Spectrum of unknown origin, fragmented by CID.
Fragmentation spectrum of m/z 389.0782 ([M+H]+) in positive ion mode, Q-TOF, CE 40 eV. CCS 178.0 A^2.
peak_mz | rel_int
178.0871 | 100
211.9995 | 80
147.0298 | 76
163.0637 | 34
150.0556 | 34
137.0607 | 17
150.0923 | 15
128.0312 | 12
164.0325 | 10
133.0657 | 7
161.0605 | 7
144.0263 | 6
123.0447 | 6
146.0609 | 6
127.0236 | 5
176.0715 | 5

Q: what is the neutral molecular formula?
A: C16H15F3N2O4S
Q: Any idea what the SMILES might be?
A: COc1ccc2c(c1)N(S(=O)(=O)c1ccc(C(F)(F)F)nc1)CC(C)O2
